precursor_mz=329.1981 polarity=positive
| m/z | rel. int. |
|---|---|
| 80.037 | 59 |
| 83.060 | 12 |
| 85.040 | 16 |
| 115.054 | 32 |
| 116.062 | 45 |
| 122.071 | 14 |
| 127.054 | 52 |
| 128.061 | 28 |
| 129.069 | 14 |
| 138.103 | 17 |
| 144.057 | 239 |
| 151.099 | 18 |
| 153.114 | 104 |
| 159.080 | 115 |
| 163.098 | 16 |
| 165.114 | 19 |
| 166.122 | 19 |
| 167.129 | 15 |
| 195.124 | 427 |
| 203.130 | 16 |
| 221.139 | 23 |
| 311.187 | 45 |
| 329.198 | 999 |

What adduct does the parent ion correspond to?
[M+H]+
Deduce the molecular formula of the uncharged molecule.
C18H24N4O2
Functional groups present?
alcohol; methoxy; benzene ring; pyrrolidine
Give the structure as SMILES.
CCc1nnc(N2CC(O)CC2c2cccc(OC)c2)nc1CC
Which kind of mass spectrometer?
Bruker timsTOF Pro 2
Which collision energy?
stepped 20/40/60 eV
Collision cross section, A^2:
180.8
